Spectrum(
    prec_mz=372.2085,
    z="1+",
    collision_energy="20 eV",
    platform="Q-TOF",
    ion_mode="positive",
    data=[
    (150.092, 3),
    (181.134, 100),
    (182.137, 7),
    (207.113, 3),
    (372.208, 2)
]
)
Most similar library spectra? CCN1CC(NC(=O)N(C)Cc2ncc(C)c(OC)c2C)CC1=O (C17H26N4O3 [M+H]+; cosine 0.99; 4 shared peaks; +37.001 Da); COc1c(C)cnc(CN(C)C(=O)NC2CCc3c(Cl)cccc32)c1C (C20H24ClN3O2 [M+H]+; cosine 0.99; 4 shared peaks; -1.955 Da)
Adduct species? [M+H]+
MolecularFormula: C21H26FN3O2
SMILES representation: COc1c(C)cnc(CN(C)C(=O)NC2CCCc3ccc(F)cc32)c1C
